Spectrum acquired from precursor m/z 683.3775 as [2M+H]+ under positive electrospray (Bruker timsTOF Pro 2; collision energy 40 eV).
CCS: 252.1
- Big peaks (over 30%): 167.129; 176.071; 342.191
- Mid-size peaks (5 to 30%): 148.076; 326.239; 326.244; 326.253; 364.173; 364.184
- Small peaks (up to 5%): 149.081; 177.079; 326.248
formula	C18H23N5O2
smiles	CN(CC(=O)N1CCC(c2nncn2C)CC1)C(=O)c1ccccc1
